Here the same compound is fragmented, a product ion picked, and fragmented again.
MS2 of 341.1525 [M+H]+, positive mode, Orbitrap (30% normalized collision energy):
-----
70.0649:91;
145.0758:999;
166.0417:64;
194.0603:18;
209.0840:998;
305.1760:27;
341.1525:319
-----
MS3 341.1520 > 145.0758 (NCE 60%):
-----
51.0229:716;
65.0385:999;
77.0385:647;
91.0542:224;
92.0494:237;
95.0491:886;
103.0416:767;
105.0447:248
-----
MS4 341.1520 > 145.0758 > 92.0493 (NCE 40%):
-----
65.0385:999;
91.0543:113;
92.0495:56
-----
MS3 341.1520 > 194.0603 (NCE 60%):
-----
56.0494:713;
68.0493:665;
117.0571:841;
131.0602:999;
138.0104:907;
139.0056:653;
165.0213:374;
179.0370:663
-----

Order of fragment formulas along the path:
C19H22ClN4+ -(C10H13ClN2)-> C9H9N2+ -(C3H3N)-> C6H6N+
C19H22ClN4+ -(C9H11N2)-> C10H11ClN2+
Formula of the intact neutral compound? C19H21ClN4
Molecular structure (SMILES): Cn1c(CN2CCN(c3cccc(Cl)c3)CC2)nc2ccccc21
